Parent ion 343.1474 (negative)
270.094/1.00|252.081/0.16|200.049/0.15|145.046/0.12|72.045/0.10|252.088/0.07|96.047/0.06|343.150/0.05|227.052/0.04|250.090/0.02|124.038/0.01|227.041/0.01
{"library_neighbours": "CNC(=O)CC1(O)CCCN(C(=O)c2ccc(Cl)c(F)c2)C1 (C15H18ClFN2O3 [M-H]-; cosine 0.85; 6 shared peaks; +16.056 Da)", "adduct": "[M-H]-", "formula": "C19H21FN2O3", "fragments": "270.094 C16H13FNO2-; 227.052 C14H8FO2-; 145.046 C10H6F-; 72.045 C3H6NO-", "smiles": "CNC(=O)CC1(O)CCCN(C(=O)c2ccc(F)c3ccccc23)C1", "instrument": "Bruker timsTOF Pro 2", "collision_energy": "stepped 20/40/60 eV", "ccs": "179.4"}
